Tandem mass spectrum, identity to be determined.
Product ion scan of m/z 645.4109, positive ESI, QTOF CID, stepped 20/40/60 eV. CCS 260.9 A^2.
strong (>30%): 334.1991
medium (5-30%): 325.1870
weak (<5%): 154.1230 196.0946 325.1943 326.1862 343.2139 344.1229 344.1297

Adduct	[2M+Na]+
Formula	C17H29NO4
Smiles	CC1CCCC(CC(=O)N(CCC(=O)O)C2CCOCC2)C1
